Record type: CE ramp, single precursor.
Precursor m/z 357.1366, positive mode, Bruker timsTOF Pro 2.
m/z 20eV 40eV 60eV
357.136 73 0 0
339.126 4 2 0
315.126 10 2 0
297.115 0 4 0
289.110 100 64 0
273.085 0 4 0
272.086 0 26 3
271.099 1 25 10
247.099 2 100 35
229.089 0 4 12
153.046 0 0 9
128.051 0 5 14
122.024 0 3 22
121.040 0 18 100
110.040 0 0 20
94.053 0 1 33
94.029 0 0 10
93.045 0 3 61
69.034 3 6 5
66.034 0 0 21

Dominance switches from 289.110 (C14H14FN4O2+) to 121.040 (C6H5N2O+) across the collision energy range.
Question: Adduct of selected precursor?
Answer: [M+H]+
Question: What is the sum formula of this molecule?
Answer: C18H17FN4O3
Question: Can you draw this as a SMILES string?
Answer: C1(C(=O)Nc2cc(C(=O)Nc3ccc(F)c(NC(C)=O)c3)ccn2)CC1
Question: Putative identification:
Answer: 2-cyclopropaneamido-N-(3-acetamido-4-fluorophenyl)pyridine-4-carboxamide
